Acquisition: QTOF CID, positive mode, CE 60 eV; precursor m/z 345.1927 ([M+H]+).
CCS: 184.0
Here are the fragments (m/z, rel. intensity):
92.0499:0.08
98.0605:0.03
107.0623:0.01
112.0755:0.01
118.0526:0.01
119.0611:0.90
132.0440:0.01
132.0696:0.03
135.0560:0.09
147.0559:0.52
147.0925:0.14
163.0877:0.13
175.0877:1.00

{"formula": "C18H24N4O3", "smiles": "CCn1c(=O)n(CCC(=O)N2CCNC(=O)C2(C)C)c2ccccc21"}
